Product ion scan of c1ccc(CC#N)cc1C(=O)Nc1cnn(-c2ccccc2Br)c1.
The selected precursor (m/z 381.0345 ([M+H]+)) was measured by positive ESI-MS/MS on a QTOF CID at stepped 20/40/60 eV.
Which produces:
tall (30-100%)	116.0499 [C8H6N+] 144.0456 [C9H6NO+] 381.0350 [C18H14BrN4O+]
medium (5-30%)	89.0392 [C7H5+]
short (0-5%)	200.0820 [C11H10N3O+] 338.0290 [C17H13BrN3+]
CCS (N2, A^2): 188.4
